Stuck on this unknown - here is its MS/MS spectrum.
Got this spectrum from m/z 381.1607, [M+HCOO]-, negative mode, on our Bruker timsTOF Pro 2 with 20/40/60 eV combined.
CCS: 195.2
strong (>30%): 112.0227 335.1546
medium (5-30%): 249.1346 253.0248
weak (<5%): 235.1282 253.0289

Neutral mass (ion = [M+HCOO]-): 381.1607 - 44.9982 = 336.1625 Da.
Q: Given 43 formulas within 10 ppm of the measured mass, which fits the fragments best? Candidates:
C16H21F5N2 0.0 ppm, 94%
C16H24N4O2S +1.5 ppm, 94%
C12H20N10S +9.5 ppm, 97%
Fragment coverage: C16H24N4O2S equals C12H20N10S. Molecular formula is C16H24N4O2S (+1.5 ppm, RDBE 7).
Assigned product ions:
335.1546 C16H23N4O2S-, loss of formic acid from the adduct (CH2O2)
112.0227 C5H6NS-, loss of C12H19N3O4
Parts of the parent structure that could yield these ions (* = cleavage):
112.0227 *c1ncc(CC)s1
Thus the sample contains 1-[(1-cyclopropyl-5-oxopyrrolidin-3-yl)methyl]-3-[1-(5-ethyl-1,3-thiazol-2-yl)ethyl]urea (C16H24N4O2S), drawn as CCc1cnc(C(C)NC(=O)NCC2CC(=O)N(C3CC3)C2)s1.
A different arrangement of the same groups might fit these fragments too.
